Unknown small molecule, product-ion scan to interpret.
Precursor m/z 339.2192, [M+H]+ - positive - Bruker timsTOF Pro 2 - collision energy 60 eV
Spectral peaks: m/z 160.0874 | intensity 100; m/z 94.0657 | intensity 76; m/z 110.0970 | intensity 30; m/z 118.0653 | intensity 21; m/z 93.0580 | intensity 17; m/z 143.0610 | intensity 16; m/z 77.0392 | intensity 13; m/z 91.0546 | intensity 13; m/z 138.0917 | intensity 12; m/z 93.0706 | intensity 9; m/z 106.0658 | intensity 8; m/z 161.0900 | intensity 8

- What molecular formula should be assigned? C20H26N4O
- Output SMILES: n1(C(C)C)nc(-c2ccccc2)cc1NC(=O)C1CC2CCC1NC2
